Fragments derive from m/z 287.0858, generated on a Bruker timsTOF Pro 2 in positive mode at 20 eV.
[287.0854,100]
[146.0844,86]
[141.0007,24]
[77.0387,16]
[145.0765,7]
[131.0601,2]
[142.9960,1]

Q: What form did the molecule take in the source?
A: [M+H]+
Q: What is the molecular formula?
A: C15H14N2O2S
Q: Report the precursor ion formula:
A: C15H15N2O2S+
Q: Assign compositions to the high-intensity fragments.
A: 146.0844 C9H10N2+; 141.0007 C6H5O2S+; 77.0387 C6H5+
Q: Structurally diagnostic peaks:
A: 77.0387 = phenyl
Q: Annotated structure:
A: c1ccccc1S(=O)(=O)n1cnc2cc(C)c(C)cc21
Q: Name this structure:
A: 1-(benzenesulfonyl)-5,6-dimethyl-1H-1,3-benzodiazole
